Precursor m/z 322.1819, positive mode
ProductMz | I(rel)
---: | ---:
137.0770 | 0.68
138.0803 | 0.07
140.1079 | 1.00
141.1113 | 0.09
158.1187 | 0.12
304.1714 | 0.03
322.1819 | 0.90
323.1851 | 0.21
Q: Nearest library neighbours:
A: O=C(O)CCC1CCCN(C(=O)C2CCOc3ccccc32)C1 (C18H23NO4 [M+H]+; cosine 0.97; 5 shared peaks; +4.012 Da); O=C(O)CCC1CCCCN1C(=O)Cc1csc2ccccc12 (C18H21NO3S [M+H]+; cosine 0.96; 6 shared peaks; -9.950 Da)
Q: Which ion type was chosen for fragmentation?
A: [M+H]+
Q: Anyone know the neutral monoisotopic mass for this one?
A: 321.1740
Q: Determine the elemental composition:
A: C18H24FNO3
Q: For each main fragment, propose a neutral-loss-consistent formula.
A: 158.1187 C8H16NO2+, 140.1079 C8H14NO+, 137.0770 C9H10F+
Q: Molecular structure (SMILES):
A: CC(C)(C(=O)N1CCCC(CCC(=O)O)C1)c1ccc(F)cc1
Q: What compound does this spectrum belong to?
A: 3-{1-[2-(4-fluorophenyl)-2-methylpropanoyl]piperidin-3-yl}propanoic acid
Q: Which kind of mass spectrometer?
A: Bruker timsTOF Pro 2
Q: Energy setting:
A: 20 eV
Q: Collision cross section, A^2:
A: 171.8
